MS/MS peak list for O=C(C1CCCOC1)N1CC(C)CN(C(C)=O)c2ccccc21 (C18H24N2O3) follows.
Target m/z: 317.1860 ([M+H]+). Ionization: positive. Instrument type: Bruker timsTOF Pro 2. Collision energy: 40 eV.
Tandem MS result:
(67.054 4%) [C5H7+]
(85.065 9%) [C5H9O+]
(108.068 2%)
(113.058 2%) [C6H9O2+]
(121.076 11%) [C7H9N2+]
(163.123 100%) [C10H15N2+]
(205.135 9%) [C12H17N2O+]
Ion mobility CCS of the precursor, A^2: 168.6
